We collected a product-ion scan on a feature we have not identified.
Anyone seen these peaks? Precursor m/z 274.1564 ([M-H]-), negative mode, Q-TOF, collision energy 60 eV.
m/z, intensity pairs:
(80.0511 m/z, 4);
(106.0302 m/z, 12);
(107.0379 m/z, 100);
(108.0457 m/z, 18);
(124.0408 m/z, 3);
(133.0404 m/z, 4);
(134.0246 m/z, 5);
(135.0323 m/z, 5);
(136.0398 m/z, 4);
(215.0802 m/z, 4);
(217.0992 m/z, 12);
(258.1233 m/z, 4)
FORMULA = C15H21N3O2
GROUPS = amide, tertiary amine, pyridine, pyrrolidine
NAME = rac-5-[(3aR,6aS)-3a,5-dimethyl-octahydropyrrolo[3,4-c]pyrrole-2-carbonyl]-4-methyl-1,2-dihydropyridin-2-one
SMILES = Cc1cc(=O)[nH]cc1C(=O)N1CC2CN(C)CC2(C)C1
